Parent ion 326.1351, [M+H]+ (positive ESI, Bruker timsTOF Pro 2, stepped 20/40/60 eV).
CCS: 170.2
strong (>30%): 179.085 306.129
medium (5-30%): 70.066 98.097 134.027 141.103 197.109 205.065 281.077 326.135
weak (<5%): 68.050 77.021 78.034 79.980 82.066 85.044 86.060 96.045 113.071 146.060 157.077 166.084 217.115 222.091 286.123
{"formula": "C12H21F2N3O3S", "precursor_ion": "C12H22F2N3O3S+", "fragments": "306.129 C12H21FN3O3S+, 205.065 C7H13N2O3S+, 179.085 C6H15N2O2S+, 141.103 C7H13N2O+, 70.066 C4H8N+", "smiles": "CCNS(=O)(=O)C1CCN(C(=O)NCC2(C(F)F)CC2)C1"}
